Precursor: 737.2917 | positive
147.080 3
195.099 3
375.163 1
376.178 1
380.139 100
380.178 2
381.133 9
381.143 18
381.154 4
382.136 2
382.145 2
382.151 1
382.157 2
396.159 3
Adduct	[2M+Na]+
Formula	C19H23N3O2S
Fragments	147.080 C10H11O+
Rdbe	10
Name	N-methyl-1-[4-methyl-2-(2-methylpropyl)-1,3-thiazole-5-carbonyl]-2,3-dihydro-1H-indole-2-carboxamide
Smiles	CNC(=O)C1Cc2ccccc2N1C(=O)c1sc(CC(C)C)nc1C
Instrument	Bruker timsTOF Pro 2
Collision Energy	60 eV
Ccs	274.4
